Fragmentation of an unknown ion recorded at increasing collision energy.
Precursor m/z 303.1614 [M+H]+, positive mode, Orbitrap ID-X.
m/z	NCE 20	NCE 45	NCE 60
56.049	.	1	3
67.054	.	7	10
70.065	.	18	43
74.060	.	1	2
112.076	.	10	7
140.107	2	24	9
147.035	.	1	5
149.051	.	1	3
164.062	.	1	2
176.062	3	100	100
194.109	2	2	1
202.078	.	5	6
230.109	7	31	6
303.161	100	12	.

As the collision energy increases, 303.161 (C16H20FN4O+) gives way to 176.062 (C9H7FN3+) as the dominant ion.
fragments	230.109 C13H13FN3+, 176.062 C9H7FN3+, 140.107 C8H14NO+, 70.065 C4H8N+
formula	C16H19FN4O
smiles	CC(=O)N(C)C1CCN(c2ncnc3cc(F)ccc23)CC1
